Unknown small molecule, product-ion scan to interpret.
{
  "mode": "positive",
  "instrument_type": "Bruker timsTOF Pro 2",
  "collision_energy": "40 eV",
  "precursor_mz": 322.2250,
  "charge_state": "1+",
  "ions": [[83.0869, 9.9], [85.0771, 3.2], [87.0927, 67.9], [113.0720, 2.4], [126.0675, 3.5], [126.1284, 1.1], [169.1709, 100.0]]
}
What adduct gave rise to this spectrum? [M+H]+. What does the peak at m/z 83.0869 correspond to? C6H11+. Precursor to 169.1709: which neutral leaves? C6H7N3O2. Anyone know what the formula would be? C16H27N5O2. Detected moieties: methoxy; tertiary amine; urea; piperazine; pyrazole. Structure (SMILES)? C1CCCCC1N1CCN(C(=O)Nc2cn(C)nc2OC)CC1.
